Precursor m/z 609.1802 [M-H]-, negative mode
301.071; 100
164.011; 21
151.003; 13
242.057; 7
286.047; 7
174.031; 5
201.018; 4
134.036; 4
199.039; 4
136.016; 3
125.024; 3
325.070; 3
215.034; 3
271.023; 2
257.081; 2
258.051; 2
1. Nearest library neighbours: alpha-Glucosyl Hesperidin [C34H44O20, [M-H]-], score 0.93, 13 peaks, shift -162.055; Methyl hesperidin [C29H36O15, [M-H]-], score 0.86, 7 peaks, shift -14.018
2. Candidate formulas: C34H28F6N2S (-0.4 ppm), C21H36F6O11S (-1.3 ppm), C31H38ClF2O4PS (-1.7 ppm), C30H31ClF4N2O5 (+2.8 ppm), C28H34O15 (-3.8 ppm); 445 CHNOPSFCl formulas within 5 ppm
3. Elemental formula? C28H34O15
4. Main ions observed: 301.071 C16H13O6-; 286.047 C15H10O6-; 242.057 C14H10O4-; 164.011 C8H4O4-; 151.003 C7H3O4-
5. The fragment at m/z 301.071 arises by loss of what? C12H20O9
6. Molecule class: Phenylpropanoids and polyketides > Flavonoids > Flavonoid glycosides
7. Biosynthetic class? Shikimates and Phenylpropanoids > Flavonoids > Flavanones
8. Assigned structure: COc1ccc(C2CC(=O)c3c(O)cc(OC4OC(COC5OC(C)C(O)C(O)C5O)C(O)C(O)C4O)cc3O2)cc1O
9. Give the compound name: hesperidin
10. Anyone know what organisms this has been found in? Citrus reticulata, Citrus deliciosa, among others
11. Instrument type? Orbitrap ID-X
12. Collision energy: NCE 20/30/60 merged
